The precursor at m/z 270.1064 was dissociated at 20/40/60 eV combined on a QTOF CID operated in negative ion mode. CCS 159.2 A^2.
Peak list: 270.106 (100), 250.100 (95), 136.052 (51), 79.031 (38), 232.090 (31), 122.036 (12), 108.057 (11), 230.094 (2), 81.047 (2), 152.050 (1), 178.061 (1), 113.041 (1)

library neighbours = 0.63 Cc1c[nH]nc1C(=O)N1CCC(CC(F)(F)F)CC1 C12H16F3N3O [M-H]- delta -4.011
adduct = [M-H]-
neutral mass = 271.1132
formula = C12H15F2N3O2
precursor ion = C12H14F2N3O2-
neutral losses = FH (hydrogen fluoride) to 250.100
smiles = O=C(NCC1(O)CCC(F)(F)CC1)c1cnccn1
